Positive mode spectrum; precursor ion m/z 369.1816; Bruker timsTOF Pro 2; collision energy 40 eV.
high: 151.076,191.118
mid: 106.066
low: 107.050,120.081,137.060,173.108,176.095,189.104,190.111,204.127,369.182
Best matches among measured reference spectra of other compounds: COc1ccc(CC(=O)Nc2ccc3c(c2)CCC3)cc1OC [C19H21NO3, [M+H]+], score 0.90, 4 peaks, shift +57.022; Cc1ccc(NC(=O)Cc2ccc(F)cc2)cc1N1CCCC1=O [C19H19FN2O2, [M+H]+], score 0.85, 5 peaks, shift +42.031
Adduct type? [M+H]+
Neutral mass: 368.1736
Candidate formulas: C12H26FN6O4P (+1.6 ppm), C21H24N2O4 (+1.9 ppm), C8H24ClF3N10O (-8.7 ppm); 69 CHNOPSFCl formulas within 10 ppm
Give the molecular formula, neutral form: C21H24N2O4
Exercise: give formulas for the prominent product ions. 191.118 C11H15N2O+; 190.111 C11H14N2O+; 151.076 C9H11O2+; 137.060 C8H9O2+; 106.066 C7H8N+
Which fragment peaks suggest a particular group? 107.050 = hydroxybenzyl
What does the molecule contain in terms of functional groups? amide; lactam; methoxy; benzene ring
Candidate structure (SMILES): COc1ccc(CC(=O)Nc2ccc(N3CCCC3=O)c(C)c2)cc1OC
